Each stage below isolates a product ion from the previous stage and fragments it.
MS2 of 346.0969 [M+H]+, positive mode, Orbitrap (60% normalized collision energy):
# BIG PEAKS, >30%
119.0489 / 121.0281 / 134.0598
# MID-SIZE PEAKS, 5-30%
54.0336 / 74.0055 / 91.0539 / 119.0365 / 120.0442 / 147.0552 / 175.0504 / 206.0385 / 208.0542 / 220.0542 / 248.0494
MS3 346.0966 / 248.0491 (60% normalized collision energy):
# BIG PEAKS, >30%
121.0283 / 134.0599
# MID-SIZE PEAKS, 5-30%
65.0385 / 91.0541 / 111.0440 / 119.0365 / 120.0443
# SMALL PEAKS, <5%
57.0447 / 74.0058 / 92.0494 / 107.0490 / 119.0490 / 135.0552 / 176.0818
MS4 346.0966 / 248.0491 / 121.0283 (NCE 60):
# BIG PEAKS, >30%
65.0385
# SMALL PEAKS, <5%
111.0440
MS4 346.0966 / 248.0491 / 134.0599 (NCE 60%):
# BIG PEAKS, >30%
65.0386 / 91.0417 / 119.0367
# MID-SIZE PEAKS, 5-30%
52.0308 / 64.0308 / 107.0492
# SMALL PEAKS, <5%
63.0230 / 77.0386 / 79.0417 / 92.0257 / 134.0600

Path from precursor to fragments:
C15H16N5O3S+, minus C4H6N2O gives C11H10N3O2S+
Formula: C15H15N5O3S
Smiles: Cc1cc(NC(=O)CSc2nnc(-c3ccc(O)cc3)n2C)no1
